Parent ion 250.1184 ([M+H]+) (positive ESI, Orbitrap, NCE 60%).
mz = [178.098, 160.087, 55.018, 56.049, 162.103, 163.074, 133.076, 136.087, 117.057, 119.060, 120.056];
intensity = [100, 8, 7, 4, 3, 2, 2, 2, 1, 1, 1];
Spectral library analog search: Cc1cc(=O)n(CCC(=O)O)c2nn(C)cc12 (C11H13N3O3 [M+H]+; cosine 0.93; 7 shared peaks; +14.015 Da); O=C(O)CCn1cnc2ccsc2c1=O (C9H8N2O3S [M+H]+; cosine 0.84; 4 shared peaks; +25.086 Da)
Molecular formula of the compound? C12H15N3O3
Loss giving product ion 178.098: C3H4O2
Annotated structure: C(CC(=O)O)n1c(=O)cc(C)c2c(C)n(C)nc21
